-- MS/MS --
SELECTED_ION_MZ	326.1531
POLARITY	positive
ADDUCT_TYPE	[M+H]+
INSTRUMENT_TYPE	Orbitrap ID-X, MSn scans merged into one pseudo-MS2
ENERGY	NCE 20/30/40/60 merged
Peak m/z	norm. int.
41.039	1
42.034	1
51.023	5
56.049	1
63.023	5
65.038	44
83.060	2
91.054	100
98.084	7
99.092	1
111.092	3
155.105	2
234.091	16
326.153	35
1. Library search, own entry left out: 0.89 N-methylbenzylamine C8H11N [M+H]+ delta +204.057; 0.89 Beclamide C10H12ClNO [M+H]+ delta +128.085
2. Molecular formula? C15H23N3O3S
3. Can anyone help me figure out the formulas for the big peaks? 234.091 C8H16N3O3S+, 98.084 C5H10N2+, 91.054 C7H7+, 65.038 C5H5+, 51.023 C4H3+
4. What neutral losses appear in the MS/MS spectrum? C7H8 (toluene) to 234.091
5. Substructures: amide; tertiary amine; sulfonamide; benzene ring; piperazine
6. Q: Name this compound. N-benzyl-N-[2-(4-methylpiperazin-1-yl)-2-oxoethyl]methanesulfonamide
7. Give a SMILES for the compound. CN1CCN(C(=O)CN(Cc2ccccc2)S(C)(=O)=O)CC1
